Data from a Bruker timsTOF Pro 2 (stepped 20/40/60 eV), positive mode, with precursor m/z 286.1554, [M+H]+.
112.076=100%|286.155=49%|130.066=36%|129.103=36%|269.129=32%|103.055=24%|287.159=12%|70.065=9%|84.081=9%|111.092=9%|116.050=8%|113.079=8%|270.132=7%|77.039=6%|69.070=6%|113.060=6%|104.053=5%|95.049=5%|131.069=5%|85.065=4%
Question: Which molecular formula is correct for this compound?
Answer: C16H19N3O2
Question: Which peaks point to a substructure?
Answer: 84.081 = tetrahydropyridinium (piperidine type); 77.039 = phenyl
Question: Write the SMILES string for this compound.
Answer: CC1NC(=O)CCC1NC(=O)CCc1ccc(C#N)cc1
